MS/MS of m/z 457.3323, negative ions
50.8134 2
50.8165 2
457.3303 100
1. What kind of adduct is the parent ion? [M-H]-
2. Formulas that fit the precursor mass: C29H46O4 (-0.1 ppm), C24H47ClN4O2 (+1.8 ppm), C22H43FN6O3 (+3.3 ppm), C20H45F3N6S (+3.8 ppm); 16 CHNOPSFCl formulas within 5 ppm
3. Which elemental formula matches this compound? C29H46O4
4. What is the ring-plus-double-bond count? 7
5. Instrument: Orbitrap ID-X
6. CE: 20% (normalized)
